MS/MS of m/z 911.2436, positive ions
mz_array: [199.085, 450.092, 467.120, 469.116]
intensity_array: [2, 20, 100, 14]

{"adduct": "[2M+Na]+", "formula": "C21H24N4O3S2", "fragments": "450.092 C21H21N3NaO3S2+", "smiles": "C(N)(=O)c1c(NC(=O)CSc2nc3ccccc3n2CCOC)sc2c1CCCC2", "instrument": "Bruker timsTOF Pro 2", "collision_energy": "20/40/60 eV combined", "ccs": "281.5"}
